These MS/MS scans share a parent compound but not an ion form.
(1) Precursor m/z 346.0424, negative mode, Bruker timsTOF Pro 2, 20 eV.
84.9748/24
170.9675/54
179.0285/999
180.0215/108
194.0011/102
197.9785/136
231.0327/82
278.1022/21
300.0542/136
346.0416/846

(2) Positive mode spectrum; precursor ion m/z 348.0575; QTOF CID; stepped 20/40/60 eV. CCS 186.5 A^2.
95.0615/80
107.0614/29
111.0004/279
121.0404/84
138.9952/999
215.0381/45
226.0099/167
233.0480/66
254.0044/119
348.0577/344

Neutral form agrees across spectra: 347.0497 from 346.0424 as [M-H]-; 347.0502 from 348.0575 as [M+H]+.
- Molecular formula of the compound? C16H14ClN3O2S
- Which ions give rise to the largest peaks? from the [M+H]+ precursor, 254.0044 C11H9ClNO2S+, 226.0099 C10H9ClNOS+, 138.9952 C7H4ClO+, 121.0404 C6H5N2O+, 111.0004 C6H4Cl+
- Structure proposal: O=C(Nc1cccnc1)C1CSCN1C(=O)c1ccc(Cl)cc1
